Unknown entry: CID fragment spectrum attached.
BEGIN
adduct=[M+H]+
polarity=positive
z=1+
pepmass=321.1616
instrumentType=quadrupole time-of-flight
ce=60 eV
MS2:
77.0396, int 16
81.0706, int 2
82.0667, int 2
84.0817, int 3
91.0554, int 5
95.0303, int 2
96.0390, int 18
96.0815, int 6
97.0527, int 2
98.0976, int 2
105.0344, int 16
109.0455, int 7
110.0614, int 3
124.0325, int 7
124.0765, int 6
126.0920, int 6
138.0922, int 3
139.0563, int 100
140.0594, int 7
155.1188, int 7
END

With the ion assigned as [M+H]+, the free molecule has mass 321.1616 - 1.0073 = 320.1543.
Elemental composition C17H21FN2O3 (+2.2 ppm, RDBE 8), picked from 35 formulas within 10 ppm.
Key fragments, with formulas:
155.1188 C8H15N2O+, loss of C9H7FO2
139.0563 C8H8FO+, loss of C9H14N2O2
126.0920 C7H12NO+, loss of C10H10FNO2
124.0325 C7H5FO+, loss of C10H17N2O2
109.0455 C7H6F+, loss of C10H16N2O3; fluorobenzyl
96.0815 C6H10N+, loss of C11H12FNO3
96.0390 C6H5F+, loss of C11H17N2O3
84.0817 C5H10N+, loss of C12H12FNO3; tetrahydropyridinium (piperidine type)
Substructure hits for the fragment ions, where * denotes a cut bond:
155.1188 *N1CCCC2C(=O)N(C)CC21
139.0563 *Cc1ccc(OC)c(F)c1
126.0920 *CCC1C(=O)N(C)CC1*
124.0325 *c1ccc(OC)c(F)c1
Solution: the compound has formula C17H21FN2O3 and SMILES COc1ccc(CC(=O)N2CCCC3C(=O)N(C)CC32)cc1F.
